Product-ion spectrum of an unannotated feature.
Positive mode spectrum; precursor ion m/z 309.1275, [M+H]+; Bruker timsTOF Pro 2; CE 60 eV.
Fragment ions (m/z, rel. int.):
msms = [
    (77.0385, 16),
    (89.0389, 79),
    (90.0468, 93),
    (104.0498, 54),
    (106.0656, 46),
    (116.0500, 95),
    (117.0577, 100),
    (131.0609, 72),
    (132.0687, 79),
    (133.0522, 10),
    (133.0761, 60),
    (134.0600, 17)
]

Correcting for [M+H]+, the parent compound comes out at 309.1275 - 1.0073 = 308.1202 Da.
Accurate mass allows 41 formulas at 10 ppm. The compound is C15H20N2O3S (+2.5 ppm, 7 rings plus double bonds).
What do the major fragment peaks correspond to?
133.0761 C8H9N2+, loss of C7H12O3S
132.0687 C8H8N2+, loss of C7H13O3S
131.0609 C8H7N2+, loss of C7H14O3S
117.0577 C8H7N+, loss of C7H14NO3S
116.0500 C8H6N+, loss of C7H15NO3S
90.0468 C7H6+, loss of C8H15N2O3S
89.0389 C7H5+, loss of C8H16N2O3S
Confirmed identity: 2-cyclopropyl-N-(1-methanesulfonyl-2,3-dihydro-1H-indol-4-yl)propanamide, C15H20N2O3S, CC(C(=O)Nc1cccc2c1CCN2S(C)(=O)=O)C1CC1
